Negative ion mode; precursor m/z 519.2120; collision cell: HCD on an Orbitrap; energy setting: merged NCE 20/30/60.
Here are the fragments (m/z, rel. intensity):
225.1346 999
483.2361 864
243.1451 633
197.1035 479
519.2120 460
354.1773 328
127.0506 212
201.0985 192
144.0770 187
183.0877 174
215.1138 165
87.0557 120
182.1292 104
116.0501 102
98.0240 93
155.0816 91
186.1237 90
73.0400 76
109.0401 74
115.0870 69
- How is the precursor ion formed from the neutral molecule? [M+Cl]-
- Which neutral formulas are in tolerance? C23H36N2O9 (+1.1 ppm), C24H32N6O5 (-1.7 ppm), C23H35F2N4O3P (+2.3 ppm), C23H45ClO4S2 (-4.5 ppm); 100 CHNOPSFCl formulas within 5 ppm
- Suggest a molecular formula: C24H32N6O5
- RDBE: 12
- Assign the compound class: Carboxylic acids and derivatives
- Structure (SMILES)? CC1NC(=O)C(Cc2c[nH]c3ccccc23)NC(=O)C(C)NC(=O)C(C(C)C)NC(=O)CNC1=O
- So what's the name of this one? Segetalin b
- Source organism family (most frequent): Caryophyllaceae
